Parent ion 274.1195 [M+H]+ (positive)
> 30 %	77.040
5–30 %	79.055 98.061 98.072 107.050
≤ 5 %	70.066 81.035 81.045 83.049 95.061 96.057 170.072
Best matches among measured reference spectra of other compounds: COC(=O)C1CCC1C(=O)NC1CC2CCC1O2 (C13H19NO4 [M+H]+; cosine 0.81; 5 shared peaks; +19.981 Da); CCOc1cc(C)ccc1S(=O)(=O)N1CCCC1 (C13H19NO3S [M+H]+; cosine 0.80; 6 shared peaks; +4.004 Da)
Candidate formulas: C8H21Cl2N5O (-0.3 ppm), C14H15N3O3 (+3.2 ppm), C12H12FN7 (-5.9 ppm), C10H21ClFNO4 (-7.7 ppm), C9H15F4N3O2 (+8.0 ppm); 24 CHNOPSFCl formulas within 10 ppm
Which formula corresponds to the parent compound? C14H15N3O3
Formula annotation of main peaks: 107.050 C7H7O+, 98.072 C4H8N3+, 98.061 C5H8NO+, 79.055 C6H7+, 77.040 C6H5+
The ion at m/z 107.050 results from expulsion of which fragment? C7H9N3O2
Index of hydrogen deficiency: 9
Which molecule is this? 4-{5-[2-(furan-2-yl)cyclopropyl]-1,2,4-oxadiazol-3-yl}-1-methylpyrrolidin-2-one
Can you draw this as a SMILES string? CN1CC(c2noc(C3CC3c3ccco3)n2)CC1=O
Instrument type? Bruker timsTOF Pro 2
Which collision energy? 60 eV
Collision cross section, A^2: 171.6
